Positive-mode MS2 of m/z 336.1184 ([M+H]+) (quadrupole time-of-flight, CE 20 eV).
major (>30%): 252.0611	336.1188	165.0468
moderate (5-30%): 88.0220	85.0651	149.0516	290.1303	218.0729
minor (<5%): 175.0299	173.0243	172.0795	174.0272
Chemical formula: C16H18FN3O2S. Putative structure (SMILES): CC(C)(C)C(=O)N1CSCC1c1nc(-c2ccccc2F)no1.
